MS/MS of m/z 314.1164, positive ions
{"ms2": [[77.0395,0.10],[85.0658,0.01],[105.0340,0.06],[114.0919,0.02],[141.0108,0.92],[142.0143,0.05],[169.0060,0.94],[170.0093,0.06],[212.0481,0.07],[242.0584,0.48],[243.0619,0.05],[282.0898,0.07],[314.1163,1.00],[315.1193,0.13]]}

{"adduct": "[M+H]+", "formula": "C15H20ClNO4", "fragments": "242.0584 C11H13ClNO3+; 212.0481 C10H11ClNO2+; 169.0060 C8H6ClO2+; 141.0108 C7H6ClO+; 77.0395 C6H5+", "diagnostic_ions": "105.0340 = benzoyl, 77.0395 = phenyl", "smiles": "COCC1(C)CN(Cc2ccc(C(=O)O)c(Cl)c2)CCO1", "instrument": "Bruker timsTOF Pro 2", "collision_energy": "20/40/60 eV combined", "ccs": "171.2"}
